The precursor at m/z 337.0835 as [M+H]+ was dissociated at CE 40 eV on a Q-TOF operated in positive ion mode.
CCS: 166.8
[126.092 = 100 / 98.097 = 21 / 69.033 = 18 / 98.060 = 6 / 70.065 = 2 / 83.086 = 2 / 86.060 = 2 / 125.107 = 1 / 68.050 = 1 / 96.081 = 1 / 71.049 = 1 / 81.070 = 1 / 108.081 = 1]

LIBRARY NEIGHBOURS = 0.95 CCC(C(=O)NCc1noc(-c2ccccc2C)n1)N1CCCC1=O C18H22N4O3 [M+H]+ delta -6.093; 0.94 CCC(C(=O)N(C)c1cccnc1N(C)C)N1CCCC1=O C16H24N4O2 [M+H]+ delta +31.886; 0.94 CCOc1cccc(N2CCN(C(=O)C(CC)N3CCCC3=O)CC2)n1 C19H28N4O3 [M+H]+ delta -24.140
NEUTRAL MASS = 336.0755
FORMULA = C13H15F3N2O3S
PRECURSOR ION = C13H16F3N2O3S+
DIAGNOSTIC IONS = 70.065 = pyrrolinium (proline/pyrrolidine immonium)
SMILES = CC(CN1CCCC1=O)NS(=O)(=O)c1cc(F)c(F)cc1F
NAME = 2,4,5-trifluoro-N-[1-(2-oxopyrrolidin-1-yl)propan-2-yl]benzene-1-sulfonamide
